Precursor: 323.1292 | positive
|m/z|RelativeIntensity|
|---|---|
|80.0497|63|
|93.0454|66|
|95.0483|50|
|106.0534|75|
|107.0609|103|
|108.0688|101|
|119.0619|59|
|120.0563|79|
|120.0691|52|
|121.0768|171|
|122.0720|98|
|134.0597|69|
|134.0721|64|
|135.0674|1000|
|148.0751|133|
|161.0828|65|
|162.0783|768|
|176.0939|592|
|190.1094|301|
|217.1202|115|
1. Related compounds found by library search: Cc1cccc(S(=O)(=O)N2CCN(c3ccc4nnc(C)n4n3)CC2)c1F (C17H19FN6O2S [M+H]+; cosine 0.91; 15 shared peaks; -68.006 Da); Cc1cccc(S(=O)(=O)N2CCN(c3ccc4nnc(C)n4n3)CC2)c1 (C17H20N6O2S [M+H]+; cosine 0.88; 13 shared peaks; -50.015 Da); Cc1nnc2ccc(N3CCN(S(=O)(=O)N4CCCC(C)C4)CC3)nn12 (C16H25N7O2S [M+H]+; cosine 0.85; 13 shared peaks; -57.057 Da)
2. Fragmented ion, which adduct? [M+H]+
3. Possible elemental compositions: C12H22F4O3S (-2.0 ppm), C13H18N6O2S (+2.3 ppm), C11H23N4O3PS (-2.9 ppm), C11H21F3O7 (-6.3 ppm), C16H20FN2O2P (-8.4 ppm); 59 CHNOPSFCl formulas within 10 ppm
4. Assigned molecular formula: C13H18N6O2S
5. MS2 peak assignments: 217.1202 C10H13N6+; 190.1094 C9H12N5+; 176.0939 C8H10N5+; 162.0783 C7H8N5+; 135.0674 C6H7N4+
6. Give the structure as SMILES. Cc1nnc2ccc(N3CCN(S(=O)(=O)C4CC4)CC3)nn12
7. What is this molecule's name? 1-(cyclopropanesulfonyl)-4-{3-methyl-[1,2,4]triazolo[4,3-b]pyridazin-6-yl}piperazine
8. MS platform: Bruker timsTOF Pro 2
9. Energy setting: 60 eV
10. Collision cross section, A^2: 168.8
